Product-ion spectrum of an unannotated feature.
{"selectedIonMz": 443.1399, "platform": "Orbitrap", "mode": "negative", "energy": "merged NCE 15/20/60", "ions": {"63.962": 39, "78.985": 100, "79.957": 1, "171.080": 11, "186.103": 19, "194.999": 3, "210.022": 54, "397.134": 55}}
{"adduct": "[M+HCOO]-", "formula": "C20H22N4O3S", "smiles": "c1cc(NC(=O)Nc2c(-c3ccccc3)c(C)nn2C)ccc1CS(C)(=O)=O"}
